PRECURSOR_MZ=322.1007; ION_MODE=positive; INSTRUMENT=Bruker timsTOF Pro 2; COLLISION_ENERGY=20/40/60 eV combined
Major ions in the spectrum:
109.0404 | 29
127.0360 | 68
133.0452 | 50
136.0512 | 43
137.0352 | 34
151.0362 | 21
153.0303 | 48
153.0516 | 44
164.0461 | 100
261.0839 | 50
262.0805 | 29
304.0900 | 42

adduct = [M+H]+
formula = C15H13F2N3O3
smiles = Cn1ncc(C(=O)O)c1C(=O)NC1CC1c1cccc(F)c1F
